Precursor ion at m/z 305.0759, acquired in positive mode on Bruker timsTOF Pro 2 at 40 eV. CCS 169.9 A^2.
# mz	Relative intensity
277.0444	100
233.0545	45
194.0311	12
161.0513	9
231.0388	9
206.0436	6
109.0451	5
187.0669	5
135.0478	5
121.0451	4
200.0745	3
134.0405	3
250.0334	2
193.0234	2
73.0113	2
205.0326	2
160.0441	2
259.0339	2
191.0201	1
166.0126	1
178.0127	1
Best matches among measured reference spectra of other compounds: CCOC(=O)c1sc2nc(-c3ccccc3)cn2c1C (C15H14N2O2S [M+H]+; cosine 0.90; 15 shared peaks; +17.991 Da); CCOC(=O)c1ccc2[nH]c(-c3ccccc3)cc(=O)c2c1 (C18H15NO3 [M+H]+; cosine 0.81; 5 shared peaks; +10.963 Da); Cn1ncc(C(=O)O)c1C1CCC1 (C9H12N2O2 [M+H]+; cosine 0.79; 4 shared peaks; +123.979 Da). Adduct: [M+H]+. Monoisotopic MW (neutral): 304.0682. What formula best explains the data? C15H13FN2O2S. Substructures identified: ester; benzene ring; imidazole; thiazole; aryl fluoride. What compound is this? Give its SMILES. O=C(OCC)c1sc2nc(-c3ccc(F)cc3)cn2c1C.
